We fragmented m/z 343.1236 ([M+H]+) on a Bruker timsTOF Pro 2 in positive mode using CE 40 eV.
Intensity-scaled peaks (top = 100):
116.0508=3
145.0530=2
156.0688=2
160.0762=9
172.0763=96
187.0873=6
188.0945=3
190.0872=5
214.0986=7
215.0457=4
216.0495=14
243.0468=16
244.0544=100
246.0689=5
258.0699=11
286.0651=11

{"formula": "C17H18N4O2S", "groups": "amide, methoxy, thioether, benzene ring, pyridine", "name": "N-cyclopropyl-2-({8-methoxy-5-methyl-[1,2,4]triazolo[4,3-a]quinolin-1-yl}sulfanyl)acetamide", "smiles": "COc1ccc2c(C)cc3nnc(SCC(=O)NC4CC4)n3c2c1"}
